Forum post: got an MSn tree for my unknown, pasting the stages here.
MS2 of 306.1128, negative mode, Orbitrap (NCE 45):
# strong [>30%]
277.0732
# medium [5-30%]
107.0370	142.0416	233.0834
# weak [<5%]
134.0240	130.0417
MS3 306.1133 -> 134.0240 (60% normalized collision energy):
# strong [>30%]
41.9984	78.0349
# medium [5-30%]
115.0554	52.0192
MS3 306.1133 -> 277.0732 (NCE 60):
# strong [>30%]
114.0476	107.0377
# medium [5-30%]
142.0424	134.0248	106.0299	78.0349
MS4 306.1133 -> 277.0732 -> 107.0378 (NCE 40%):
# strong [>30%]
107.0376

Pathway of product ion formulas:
C19H16NO3- -(C12H12O)-> C7H4NO2-
C19H16NO3- -(C2H5)-> C17H11NO3- -(C11H6O2)-> C6H5NO-
What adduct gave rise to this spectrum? [M-H]-. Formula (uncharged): C19H17NO3. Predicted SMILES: c1cc(NC(=O)c2cc3ccccc3cc2O)ccc1OCC.
